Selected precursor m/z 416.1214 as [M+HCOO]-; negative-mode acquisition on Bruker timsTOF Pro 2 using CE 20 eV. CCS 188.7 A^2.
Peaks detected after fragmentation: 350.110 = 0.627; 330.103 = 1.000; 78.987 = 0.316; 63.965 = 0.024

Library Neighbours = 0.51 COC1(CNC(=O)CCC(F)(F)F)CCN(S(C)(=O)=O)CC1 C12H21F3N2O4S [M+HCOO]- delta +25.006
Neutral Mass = 371.1228
Candidate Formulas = C15H19F2N5O2S (+1.2 ppm), C8H19F5N7O2P (-7.0 ppm), C14H27Cl2N3O2S (+8.3 ppm); 99 CHNOPSFCl formulas within 10 ppm
Formula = C15H19F2N5O2S
Precursor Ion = C16H20F2N5O4S-
Fragments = 350.110 C15H17FN5O2S-, 330.103 C15H16N5O2S-, 78.987 CH3O2S-
Groups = aniline nitrogen; sulfonamide; benzene ring
Smiles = CS(=O)(=O)N1CCc2c(cccc2NCc2ncnn2CC(F)F)C1
